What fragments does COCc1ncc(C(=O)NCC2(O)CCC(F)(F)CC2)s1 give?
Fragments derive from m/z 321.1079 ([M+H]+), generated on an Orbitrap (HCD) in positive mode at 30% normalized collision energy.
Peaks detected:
(111.0603 36.9) (C7H8F+); (112.0214 31.8) (C5H6NS+); (126.0007 23.6) (C5H4NOS+); (155.0272 100.0) (C6H7N2OS+); (156.0112 45.9) (C6H6NO2S+); (173.0380 11.0) (C6H9N2O2S+); (243.0761 9.4) (C11H13F2N2S+); (289.0817 54.3) (C12H15F2N2O2S+)
